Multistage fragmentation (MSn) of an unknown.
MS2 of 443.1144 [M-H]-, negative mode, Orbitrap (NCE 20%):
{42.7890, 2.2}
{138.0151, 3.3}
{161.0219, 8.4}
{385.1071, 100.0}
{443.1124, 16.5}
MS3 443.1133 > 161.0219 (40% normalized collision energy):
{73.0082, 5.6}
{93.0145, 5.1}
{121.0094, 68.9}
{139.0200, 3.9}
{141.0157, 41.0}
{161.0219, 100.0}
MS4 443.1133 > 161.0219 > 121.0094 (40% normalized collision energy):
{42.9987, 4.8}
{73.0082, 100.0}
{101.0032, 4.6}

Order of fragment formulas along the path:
C21H22F3O5S- -(C14H18O4S)-> C7H4F3O- -(F2H2)-> C7H2FO-
1. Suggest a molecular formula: C21H23F3O5S
2. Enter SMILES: CCOC(COc1ccc(C(F)(F)F)cc1)CSc1ccc(OCC(=O)O)c(C)c1
3. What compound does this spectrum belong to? Seladelpar
